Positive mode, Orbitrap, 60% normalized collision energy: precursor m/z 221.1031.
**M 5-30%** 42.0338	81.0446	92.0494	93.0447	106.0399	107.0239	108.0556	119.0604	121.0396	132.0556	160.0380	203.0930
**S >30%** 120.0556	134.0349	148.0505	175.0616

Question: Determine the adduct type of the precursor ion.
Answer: [M+H]+
Question: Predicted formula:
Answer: C10H12N4O2
Question: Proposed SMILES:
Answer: CCn1cc(C(=O)O)c(-c2cnn(C)c2)n1
